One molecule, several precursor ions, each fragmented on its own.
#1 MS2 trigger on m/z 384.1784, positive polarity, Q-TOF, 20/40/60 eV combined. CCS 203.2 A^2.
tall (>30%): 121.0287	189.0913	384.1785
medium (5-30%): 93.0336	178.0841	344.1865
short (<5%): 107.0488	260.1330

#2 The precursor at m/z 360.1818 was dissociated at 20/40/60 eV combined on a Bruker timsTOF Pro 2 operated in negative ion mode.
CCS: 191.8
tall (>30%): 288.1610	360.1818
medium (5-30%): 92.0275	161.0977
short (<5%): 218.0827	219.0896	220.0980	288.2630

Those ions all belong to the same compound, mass 361.1892 from 384.1784 as [M+Na]+; 361.1891 from 360.1818 as [M-H]-.
Formula: C20H27NO5
Fragments: from the [M-H]- precursor, 288.1610 C17H22NO3-; 220.0980 C12H14NO3-; 218.0827 C12H12NO3-; 161.0977 C11H13O-; 92.0275 C6H4O-
Smiles: O=C(O)CCN(C(=O)c1cccc(OC2CCCC2)c1)C1CCOCC1
